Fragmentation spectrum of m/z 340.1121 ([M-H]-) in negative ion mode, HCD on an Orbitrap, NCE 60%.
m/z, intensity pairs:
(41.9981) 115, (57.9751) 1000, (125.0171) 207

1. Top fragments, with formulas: 57.9751 CNS-; 41.9981 CNO-
2. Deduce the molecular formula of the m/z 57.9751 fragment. CNS-
3. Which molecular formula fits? C18H19N3O2S
4. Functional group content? amide, benzene ring
5. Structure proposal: CCOc1ccc2ccccc2c1C1NC(=S)NC(C)=C1C(N)=O
